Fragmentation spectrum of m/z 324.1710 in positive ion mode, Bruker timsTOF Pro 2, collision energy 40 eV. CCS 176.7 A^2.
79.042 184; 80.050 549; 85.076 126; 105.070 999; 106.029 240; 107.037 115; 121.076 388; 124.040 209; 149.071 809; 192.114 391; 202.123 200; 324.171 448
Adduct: [M+H]+
Neutral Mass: 323.1634
Formula: C19H21N3O2
Fragments: 149.071 C8H9N2O+; 105.070 C8H9+; 80.050 C5H6N+
Smiles: Cc1ccccc1CC(=O)N1CCN(C(=O)c2ccncc2)CC1
Name: 2-(2-methylphenyl)-1-[4-(pyridine-4-carbonyl)piperazin-1-yl]ethan-1-one
